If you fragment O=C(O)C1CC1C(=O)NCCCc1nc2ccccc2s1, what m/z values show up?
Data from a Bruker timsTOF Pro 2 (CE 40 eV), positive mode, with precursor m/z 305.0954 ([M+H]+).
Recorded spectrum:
85.029 2 C4H5O2+
113.024 11 C5H5O3+
148.023 8 C8H6NS+
176.053 100 C10H10NS+
Ion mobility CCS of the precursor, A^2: 171.4
